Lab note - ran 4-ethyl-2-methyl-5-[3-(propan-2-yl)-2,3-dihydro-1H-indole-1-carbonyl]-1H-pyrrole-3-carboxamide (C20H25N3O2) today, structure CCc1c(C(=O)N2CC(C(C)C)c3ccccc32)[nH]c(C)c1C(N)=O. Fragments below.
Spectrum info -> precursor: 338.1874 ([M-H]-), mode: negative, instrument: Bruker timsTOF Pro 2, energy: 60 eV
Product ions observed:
m/z = 106.066,108.082,116.051,118.054,129.058,131.062,133.077,134.062,142.066,144.083,158.098,159.057,160.113,177.067
Rel. Int. = 10.6,13.2,87.6,4.6,2.4,10.5,4.6,31.7,4.7,23.0,100.0,13.7,16.7,2.5
annotation = C7H8N-,C7H10N-,C8H6N-,C7H6N2-,C9H7N-,C8H7N2-,C8H9N2-,C8H8NO-,C10H8N-,C10H10N-,C11H12N-,C9H7N2O-,C11H14N-,C9H9N2O2-
CCS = 187.5
